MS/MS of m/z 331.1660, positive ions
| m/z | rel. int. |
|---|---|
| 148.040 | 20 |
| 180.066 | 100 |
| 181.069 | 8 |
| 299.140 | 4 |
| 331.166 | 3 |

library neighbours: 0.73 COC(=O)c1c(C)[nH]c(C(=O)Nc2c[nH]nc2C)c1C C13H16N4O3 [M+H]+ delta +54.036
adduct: [M+H]+
neutral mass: 330.1580
formula: C18H22N2O4
fragments: 299.140 C17H19N2O3+, 180.066 C9H10NO3+, 148.040 C8H6NO2+
neutral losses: CH4O (methanol) to 299.140
rdbe: 9
groups: ester, amide, methoxy, benzene ring
smiles: COC(=O)c1[nH]c(C)c(C(=O)NCCc2ccccc2OC)c1C
instrument: Bruker timsTOF Pro 2
collision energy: 20 eV
ccs: 180.4
